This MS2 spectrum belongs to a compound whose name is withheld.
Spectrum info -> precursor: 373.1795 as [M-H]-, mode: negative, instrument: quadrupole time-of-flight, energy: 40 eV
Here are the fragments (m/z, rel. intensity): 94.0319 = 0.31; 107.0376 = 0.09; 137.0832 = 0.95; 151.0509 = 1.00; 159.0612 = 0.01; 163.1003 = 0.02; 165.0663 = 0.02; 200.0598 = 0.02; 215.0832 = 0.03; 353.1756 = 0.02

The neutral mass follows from [M-H]- as 373.1795 + 1.0073 = 374.1868 Da.
Mass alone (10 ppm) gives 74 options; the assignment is C18H23FN6O2, error +0.3 ppm, RDBE 10.
So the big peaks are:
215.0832 C12H11N2O2-, loss of C6H11FN4
151.0509 C7H7N2O2-, loss of C11H15FN4
137.0832 C6H9N4-, loss of C12H13FN2O2
Substructures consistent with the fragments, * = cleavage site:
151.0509 *N(C)C(=O)c1ncccc1O
137.0832 *N(*)c1ccnc(N(C)C)n1
Result: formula C18H23FN6O2, SMILES CN(CC1CC(F)CN1c1ccnc(N(C)C)n1)C(=O)c1ncccc1O
